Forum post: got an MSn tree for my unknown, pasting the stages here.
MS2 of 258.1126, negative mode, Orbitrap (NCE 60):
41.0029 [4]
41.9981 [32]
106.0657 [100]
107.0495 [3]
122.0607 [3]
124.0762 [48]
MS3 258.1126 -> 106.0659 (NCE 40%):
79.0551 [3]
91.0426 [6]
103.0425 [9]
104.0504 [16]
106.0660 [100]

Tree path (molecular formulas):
C15H16NO3- -(C8H8O3)-> C7H8N-
{"adduct": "[M-H]-", "formula": "C15H17NO3", "smiles": "c1c(NC(=O)C2C3CCCC32)ccc(C)c1C(=O)O"}
